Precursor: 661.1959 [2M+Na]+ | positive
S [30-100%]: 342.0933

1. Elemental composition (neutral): C14H16F3NO4
2. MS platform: Bruker timsTOF Pro 2
3. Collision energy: 20 eV
4. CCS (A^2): 231.5
